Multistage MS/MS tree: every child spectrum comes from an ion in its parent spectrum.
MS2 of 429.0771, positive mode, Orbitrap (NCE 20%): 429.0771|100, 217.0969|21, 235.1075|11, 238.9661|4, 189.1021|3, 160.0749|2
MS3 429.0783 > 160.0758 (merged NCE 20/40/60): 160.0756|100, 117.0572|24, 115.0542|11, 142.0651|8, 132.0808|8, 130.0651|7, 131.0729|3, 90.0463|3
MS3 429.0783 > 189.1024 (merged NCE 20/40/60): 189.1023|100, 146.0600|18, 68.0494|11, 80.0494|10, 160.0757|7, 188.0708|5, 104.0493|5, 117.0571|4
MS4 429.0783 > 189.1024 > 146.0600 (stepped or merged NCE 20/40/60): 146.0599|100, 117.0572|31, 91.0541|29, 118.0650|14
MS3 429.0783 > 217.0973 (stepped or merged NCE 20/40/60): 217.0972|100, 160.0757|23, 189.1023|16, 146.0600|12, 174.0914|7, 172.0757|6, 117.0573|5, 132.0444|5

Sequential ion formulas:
C22H19Cl2N2O3+ -(C12H9Cl2NO2)-> C10H10NO+
C22H19Cl2N2O3+ -(C11H6Cl2O2)-> C11H13N2O+ -(C2H5N)-> C9H8NO+
C22H19Cl2N2O3+ -(C10H6Cl2O)-> C12H13N2O2+
ADDUCT: [M+H]+
FORMULA: C22H18Cl2N2O3
SMILES: O=C(c1ccc(-c2c(Cl)cccc2Cl)o1)N1CC2CC(C1)c1cccc(=O)n1C2
